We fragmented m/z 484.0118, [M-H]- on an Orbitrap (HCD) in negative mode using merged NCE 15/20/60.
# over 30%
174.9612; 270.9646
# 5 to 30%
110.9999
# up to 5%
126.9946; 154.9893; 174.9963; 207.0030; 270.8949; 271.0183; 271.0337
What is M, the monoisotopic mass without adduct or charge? 485.0192. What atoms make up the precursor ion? C20H19ClNO5S3-. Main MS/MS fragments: 270.9646 C11H8ClO2S2-. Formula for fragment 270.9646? C11H8ClO2S2-. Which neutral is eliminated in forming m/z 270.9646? C9H11NO3S. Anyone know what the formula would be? C20H20ClNO5S3. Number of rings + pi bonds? 11. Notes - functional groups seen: sulfonamide, benzene ring, thiophene, aryl chloride. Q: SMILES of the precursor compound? CCOc1ccc(S(=O)(=O)NCC(c2cccs2)S(=O)(=O)c2ccc(Cl)cc2)cc1.
